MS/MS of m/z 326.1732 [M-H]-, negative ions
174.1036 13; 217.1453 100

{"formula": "C16H21N7O", "precursor_ion": "C16H20N7O-", "fragments": "217.1453 C12H17N4-; 174.1036 C10H12N3-", "smiles": "O=C(Cn1cncn1)N1CC(c2nc(C3CC3)n[nH]2)C(C2CC2)C1", "instrument": "Bruker timsTOF Pro 2", "collision_energy": "40 eV", "ccs": "192.3"}
